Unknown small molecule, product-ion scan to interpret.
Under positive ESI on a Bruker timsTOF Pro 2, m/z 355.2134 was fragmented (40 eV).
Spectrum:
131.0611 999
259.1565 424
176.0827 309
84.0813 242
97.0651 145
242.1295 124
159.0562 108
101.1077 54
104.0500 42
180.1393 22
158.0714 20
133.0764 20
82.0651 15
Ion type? [M+H]+. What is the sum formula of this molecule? C20H26N4O2. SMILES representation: CCC1CC1C(=O)N1CCC(NC(=O)Cc2cnn3ccccc23)CC1.
